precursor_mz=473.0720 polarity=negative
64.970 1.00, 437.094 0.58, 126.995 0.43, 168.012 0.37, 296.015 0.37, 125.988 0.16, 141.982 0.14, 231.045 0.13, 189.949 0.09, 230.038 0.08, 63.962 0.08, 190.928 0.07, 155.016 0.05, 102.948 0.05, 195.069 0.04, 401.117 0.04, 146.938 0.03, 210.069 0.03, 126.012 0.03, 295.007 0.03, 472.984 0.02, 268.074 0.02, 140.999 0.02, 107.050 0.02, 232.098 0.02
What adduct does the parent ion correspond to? [M+Cl]-. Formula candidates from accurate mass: C12H23N8O4PS2 (+1.1 ppm), C29H14F4 (-1.3 ppm), C20H23ClN2O5S (+2.2 ppm), C13H26Cl2F2N6S2 (+4.7 ppm); 156 CHNOPSFCl formulas within 5 ppm. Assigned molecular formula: C20H23ClN2O5S. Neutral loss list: ClH (hydrogen chloride) to 437.094. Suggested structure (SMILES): O=C(COc1ccc(S(=O)(=O)NCc2ccccc2)cc1Cl)NCC1CCCO1. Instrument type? Orbitrap ID-X, MSn scans merged into one pseudo-MS2. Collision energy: stepped or merged NCE 15/20/40/60.
